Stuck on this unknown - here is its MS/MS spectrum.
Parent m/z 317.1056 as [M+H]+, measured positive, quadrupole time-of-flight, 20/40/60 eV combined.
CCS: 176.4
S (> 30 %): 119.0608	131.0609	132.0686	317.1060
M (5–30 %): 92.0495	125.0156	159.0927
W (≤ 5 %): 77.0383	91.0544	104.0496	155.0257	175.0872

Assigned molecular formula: C17H17ClN2O2. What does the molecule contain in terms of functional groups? alcohol, benzene ring, imidazole, aryl chloride. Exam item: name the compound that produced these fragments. 1-(1H-1,3-benzodiazol-1-yl)-3-(4-chloro-3-methylphenoxy)propan-2-ol. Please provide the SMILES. Cc1cc(OCC(O)Cn2cnc3ccccc32)ccc1Cl.
